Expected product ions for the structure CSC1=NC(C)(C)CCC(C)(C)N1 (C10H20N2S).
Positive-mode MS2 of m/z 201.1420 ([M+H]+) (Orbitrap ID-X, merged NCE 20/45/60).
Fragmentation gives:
mass	rel. int.
41.0385	86
43.0289	221
55.0540	136
69.0696	415
74.0056	240
91.0321	612
97.0073	32
111.1165	37
201.1421	1000
